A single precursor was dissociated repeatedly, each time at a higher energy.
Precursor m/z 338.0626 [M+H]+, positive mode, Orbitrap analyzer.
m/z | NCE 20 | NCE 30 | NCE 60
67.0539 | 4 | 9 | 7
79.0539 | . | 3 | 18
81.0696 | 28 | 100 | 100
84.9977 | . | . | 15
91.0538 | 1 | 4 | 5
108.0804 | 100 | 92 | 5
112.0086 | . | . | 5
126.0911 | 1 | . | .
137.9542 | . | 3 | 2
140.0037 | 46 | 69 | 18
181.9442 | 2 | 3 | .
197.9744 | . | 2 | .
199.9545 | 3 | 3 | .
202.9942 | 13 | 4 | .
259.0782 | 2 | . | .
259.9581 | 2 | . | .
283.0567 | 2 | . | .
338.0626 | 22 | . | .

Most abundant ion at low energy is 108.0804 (C7H10N+); at high energy it is 81.0696 (C6H9+).
1. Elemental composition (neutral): C14H15N3O3S2
2. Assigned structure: c1(S(C)(=O)=O)sccc1-c1noc(C2(C#N)CCCCC2)n1
